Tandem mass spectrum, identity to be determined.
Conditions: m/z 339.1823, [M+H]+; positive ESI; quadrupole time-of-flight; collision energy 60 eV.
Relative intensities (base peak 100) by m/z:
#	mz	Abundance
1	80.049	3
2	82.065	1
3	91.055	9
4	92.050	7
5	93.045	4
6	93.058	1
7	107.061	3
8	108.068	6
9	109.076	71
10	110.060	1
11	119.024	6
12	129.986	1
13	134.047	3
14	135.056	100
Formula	C19H22N4O2
Smiles	Cc1cc(NC(=O)NCC2CC(=O)N(Cc3ccccc3)C2)ccn1
Name	3-[(1-benzyl-5-oxopyrrolidin-3-yl)methyl]-1-(2-methylpyridin-4-yl)urea
